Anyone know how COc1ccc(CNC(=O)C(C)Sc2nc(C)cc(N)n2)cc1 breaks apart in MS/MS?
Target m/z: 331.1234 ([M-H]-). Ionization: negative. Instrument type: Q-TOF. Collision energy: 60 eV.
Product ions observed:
m/z 65.0143 intensity 13 | m/z 81.0453 intensity 36 | m/z 81.0493 intensity 7 | m/z 86.9906 intensity 17 id C3H3OS- | m/z 106.0416 intensity 100 | m/z 107.0350 intensity 22 | m/z 108.0546 intensity 3 id C5H6N3- | m/z 118.0299 intensity 14 | m/z 120.0458 intensity 62 | m/z 122.0596 intensity 33 id C7H8NO- | m/z 124.0495 intensity 6 | m/z 124.0572 intensity 5 | m/z 133.0494 intensity 4 | m/z 134.0721 intensity 7 | m/z 140.0282 intensity 23 id C5H6N3S- | m/z 145.0419 intensity 40 | m/z 161.0719 intensity 45 | m/z 227.0915 intensity 24 | m/z 227.0971 intensity 26
CCS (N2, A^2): 174.8
